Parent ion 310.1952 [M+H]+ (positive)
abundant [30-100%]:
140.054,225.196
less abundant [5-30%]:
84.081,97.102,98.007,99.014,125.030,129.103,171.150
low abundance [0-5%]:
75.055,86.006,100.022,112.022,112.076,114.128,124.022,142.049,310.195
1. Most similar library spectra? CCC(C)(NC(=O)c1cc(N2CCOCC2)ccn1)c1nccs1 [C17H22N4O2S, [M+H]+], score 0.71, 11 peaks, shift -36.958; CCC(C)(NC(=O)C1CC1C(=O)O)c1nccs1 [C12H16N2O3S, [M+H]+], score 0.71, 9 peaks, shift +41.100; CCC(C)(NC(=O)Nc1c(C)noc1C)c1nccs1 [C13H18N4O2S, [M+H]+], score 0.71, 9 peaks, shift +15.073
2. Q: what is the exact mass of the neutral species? 309.1875
3. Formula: C16H27N3OS
4. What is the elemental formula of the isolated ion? C16H28N3OS+
5. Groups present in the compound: amide; secondary amine; thiazole
6. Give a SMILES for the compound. CCC(C)(NCC(=O)NC1CCCCC1C)c1nccs1
7. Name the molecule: N-(2-methylcyclohexyl)-2-{[2-(1,3-thiazol-2-yl)butan-2-yl]amino}acetamide
8. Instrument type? Bruker timsTOF Pro 2
9. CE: 20/40/60 eV combined
10. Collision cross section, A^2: 178.7
